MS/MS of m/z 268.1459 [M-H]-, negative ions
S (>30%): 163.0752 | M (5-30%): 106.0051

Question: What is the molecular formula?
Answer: C16H19N3O
Question: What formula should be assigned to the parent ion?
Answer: C16H18N3O-
Question: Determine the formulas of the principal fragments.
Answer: 163.0752 C8H9N3O-; 106.0051 C4N3O-
Question: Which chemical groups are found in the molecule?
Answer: nitrile, benzene ring
Question: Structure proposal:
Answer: Cc1ccc(CNc2oc(CC(C)C)nc2C#N)cc1
Question: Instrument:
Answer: Bruker timsTOF Pro 2
Question: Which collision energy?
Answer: 20 eV
Question: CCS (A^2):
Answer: 175.5
